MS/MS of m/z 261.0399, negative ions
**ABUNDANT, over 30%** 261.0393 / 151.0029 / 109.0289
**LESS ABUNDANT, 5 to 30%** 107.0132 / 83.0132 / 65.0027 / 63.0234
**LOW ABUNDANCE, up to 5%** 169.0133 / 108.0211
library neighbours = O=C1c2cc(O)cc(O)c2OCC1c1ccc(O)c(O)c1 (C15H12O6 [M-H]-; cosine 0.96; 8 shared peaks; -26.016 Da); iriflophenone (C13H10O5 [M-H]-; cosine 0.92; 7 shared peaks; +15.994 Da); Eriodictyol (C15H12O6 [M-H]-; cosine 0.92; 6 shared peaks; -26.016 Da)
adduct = [M-H]-
candidate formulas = C8H17Cl2FN2S (-0.7 ppm), C11H12F2O3S (-1.3 ppm), C6H13ClF2N4OS (+1.9 ppm), C13H10O6 (-2.1 ppm), C5H13F2N4O2PS (+2.6 ppm); 15 CHNOPSFCl formulas within 5 ppm
formula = C13H10O6
np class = Polyketides > Phloroglucinols
smiles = O=C(c1ccc(O)c(O)c1)c1c(O)cc(O)cc1O
name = Maclurin
reported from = Garcinia assugu, Maclura tinctoria, Maclura pomifera, Garcinia multiflora and others
instrument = Orbitrap ID-X
collision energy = stepped or merged NCE 20/30/60
